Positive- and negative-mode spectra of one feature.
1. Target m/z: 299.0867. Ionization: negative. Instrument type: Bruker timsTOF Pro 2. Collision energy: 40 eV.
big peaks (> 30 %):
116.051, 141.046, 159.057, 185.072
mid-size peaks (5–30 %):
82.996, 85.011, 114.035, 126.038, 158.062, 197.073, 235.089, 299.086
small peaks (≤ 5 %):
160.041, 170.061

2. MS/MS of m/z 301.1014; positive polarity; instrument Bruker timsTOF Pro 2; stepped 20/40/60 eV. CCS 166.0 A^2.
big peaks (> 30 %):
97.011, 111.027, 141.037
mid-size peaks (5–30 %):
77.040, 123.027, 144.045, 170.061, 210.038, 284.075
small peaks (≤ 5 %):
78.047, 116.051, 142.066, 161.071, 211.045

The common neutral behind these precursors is 300.0940 from 299.0867 as [M-H]-; 300.0941 from 301.1014 as [M+H]+.
Question: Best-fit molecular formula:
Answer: C16H16N2O2S
Question: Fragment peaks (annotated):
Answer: from the [M-H]- precursor, 185.072 C11H9N2O-; 159.057 C9H7N2O-; 141.046 C9H5N2-; 116.051 C8H6N-; 82.996 C4H3S-
Question: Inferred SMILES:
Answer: O=C(NC(CCO)c1cccs1)c1cccc2cc[nH]c12
